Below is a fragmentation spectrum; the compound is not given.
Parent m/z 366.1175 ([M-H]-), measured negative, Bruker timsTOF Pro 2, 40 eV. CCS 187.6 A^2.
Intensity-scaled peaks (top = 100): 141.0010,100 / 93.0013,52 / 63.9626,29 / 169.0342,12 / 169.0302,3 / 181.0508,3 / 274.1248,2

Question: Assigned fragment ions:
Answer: 141.0010 C6H5O2S-; 93.0013 C2H5O2S-; 63.9626 O2S-
Question: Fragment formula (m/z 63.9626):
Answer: O2S-
Question: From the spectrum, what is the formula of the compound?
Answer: C21H21NO3S
Question: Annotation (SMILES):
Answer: CCS(=O)(=O)c1ccccc1C(=O)NC(C)c1cccc2ccccc12
